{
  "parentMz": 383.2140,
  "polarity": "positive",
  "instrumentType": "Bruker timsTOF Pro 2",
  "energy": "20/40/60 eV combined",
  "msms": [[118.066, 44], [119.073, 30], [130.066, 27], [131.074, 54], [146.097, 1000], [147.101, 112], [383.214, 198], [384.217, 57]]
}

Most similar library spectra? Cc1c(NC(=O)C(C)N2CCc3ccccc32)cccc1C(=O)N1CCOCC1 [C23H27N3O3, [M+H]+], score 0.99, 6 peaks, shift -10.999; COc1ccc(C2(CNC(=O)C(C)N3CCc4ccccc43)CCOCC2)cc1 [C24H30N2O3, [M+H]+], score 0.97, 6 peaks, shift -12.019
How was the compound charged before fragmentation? [M+H]+
Formula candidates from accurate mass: C14H30N4O8 (+0.9 ppm), C23H27FN2O2 (+2.8 ppm), C20H31ClF4 (+4.4 ppm); 54 CHNOPSFCl formulas within 10 ppm
Identify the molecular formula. C23H27FN2O2
Peak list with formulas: 118.066 C8H8N+
Interpret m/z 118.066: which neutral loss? C15H20FNO2
Please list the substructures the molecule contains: amide; aniline nitrogen; benzene ring; aryl fluoride
Best-matching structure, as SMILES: CC(C(=O)NCC1(c2ccc(F)cc2)CCOCC1)N1CCc2ccccc21
Can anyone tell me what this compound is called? 2-(2,3-dihydro-1H-indol-1-yl)-N-{[4-(4-fluorophenyl)oxan-4-yl]methyl}propanamide
